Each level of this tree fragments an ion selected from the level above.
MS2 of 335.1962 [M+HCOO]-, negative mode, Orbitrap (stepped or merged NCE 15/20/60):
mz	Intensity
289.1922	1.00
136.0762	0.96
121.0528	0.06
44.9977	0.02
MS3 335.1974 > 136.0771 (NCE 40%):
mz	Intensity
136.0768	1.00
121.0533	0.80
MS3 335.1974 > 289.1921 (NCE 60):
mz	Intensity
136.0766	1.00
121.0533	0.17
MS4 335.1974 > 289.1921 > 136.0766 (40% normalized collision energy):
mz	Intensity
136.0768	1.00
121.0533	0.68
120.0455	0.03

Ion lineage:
C18H27N2O4- -(C10H17NO3)-> C8H10NO-
C18H27N2O4- -(CH2O2)-> C17H25N2O2- -(C9H15NO)-> C8H10NO-
Molecular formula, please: C17H26N2O2
Tentative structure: CCc1ccc(O)c(NC(=O)CC(C)C2CCCNC2)c1
